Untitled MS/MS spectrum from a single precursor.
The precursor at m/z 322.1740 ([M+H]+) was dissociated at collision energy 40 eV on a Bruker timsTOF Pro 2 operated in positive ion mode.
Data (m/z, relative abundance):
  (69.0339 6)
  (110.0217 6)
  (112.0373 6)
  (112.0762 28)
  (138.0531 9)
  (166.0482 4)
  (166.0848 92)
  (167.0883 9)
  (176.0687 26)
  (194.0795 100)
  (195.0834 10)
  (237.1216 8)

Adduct [M+H]+ -> M = 322.1740 - 1.0073 = 321.1667 Da
For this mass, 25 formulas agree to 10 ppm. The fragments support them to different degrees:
C14H22F3N3O2 +1.0 ppm, 97%
C12H19N9O2 +1.7 ppm, 97%
C9H20FN9O3 -1.8 ppm, 98%
C16H23N3O4 -6.6 ppm, 97%
C9H20FN9O3 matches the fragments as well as C14H22F3N3O2; still, the formula is C14H22F3N3O2 (+1.0 ppm, RDBE 4).
Formulas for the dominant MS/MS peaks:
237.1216 C10H16F3N2O+, loss of C4H7NO
194.0795 C8H11F3NO+, loss of C6H12N2O
176.0687 C8H9F3N+, loss of C6H14N2O2
166.0848 C7H11F3N+, loss of C7H12N2O2
138.0531 C5H7F3N+, loss of C9H16N2O2
112.0762 C6H10NO+, loss of C8H13F3N2O
112.0373 C3H5F3N+, loss of C11H18N2O2
110.0217 C3H3F3N+, loss of C11H20N2O2
69.0339 C4H5O+, loss of C10H18F3N3O
Fragment-to-structure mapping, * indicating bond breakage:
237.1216 *CCNC(=O)C1CCN(CC(F)(F)F)CC1
194.0795 *C(=O)C1CCN(CC(F)(F)F)CC1
166.0848 *C1CCN(CC(F)(F)F)CC1
112.0762 *CCNC(=O)C1CC1
Verdict: FC(F)(F)CN1CCC(C(=O)NCCNC(=O)C2CC2)CC1 (formula C14H22F3N3O2).
